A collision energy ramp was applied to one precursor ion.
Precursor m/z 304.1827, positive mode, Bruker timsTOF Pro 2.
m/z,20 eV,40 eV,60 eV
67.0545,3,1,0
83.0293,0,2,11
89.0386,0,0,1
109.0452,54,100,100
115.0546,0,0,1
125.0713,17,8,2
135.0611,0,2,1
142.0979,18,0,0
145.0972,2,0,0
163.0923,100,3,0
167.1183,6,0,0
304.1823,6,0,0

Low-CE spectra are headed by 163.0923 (C11H12F+); high-CE spectra are headed by 109.0452 (C7H6F+).
1. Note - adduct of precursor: [M+H]+
2. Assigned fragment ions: 163.0923 C11H12F+, 142.0979 C6H12N3O+, 125.0713 C6H9N2O+, 109.0452 C7H6F+
3. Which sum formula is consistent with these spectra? C17H22FN3O
4. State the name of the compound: 1-{[cyclobutyl(4-fluorophenyl)methyl]amino}-3-(1H-pyrazol-1-yl)propan-2-ol
5. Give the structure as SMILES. OC(CNC(c1ccc(F)cc1)C1CCC1)Cn1cccn1
